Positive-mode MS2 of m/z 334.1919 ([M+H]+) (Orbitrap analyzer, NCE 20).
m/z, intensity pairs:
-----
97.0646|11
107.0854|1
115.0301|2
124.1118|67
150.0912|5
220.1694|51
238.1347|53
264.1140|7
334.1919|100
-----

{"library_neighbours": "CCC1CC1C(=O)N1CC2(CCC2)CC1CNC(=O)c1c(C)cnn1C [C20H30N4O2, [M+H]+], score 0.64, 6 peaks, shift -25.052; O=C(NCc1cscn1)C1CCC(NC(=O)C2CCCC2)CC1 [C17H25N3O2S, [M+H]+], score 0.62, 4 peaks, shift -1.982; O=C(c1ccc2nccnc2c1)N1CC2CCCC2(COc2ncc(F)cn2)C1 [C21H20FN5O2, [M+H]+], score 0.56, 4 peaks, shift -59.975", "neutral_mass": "333.1853", "formula": "C18H24FN3O2", "smiles": "CC1(C)CC1C(=O)N1CC2CCCC2(COc2ncc(F)cn2)C1", "name": "2-{[2-(2,2-dimethylcyclopropanecarbonyl)-octahydrocyclopenta[c]pyrrol-3a-yl]methoxy}-5-fluoropyrimidine"}
